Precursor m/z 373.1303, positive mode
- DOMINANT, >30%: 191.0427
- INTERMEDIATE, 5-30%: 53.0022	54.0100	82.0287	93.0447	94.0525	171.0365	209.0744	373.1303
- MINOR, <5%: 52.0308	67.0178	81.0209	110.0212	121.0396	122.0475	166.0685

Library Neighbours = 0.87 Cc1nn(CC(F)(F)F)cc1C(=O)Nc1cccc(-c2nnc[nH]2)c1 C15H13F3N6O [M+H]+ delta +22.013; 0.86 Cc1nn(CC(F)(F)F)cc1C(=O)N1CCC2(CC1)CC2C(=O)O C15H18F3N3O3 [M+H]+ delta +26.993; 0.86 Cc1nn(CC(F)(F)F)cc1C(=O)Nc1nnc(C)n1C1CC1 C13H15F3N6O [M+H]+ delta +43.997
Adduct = [M+H]+
Neutral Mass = 372.1232
Formula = C16H19F3N4OS
Fragments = 209.0744 C10H13N2OS+; 191.0427 C7H6F3N2O+; 171.0365 C7H5F2N2O+
Groups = amide; piperidine; pyrazole; thiazole; trifluoromethyl
Smiles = Cc1cnc(C2CCN(C(=O)c3cn(CC(F)(F)F)nc3C)CC2)s1
Instrument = Orbitrap ID-X, MSn scans merged into one pseudo-MS2
Collision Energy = merged NCE 20/30/40/60
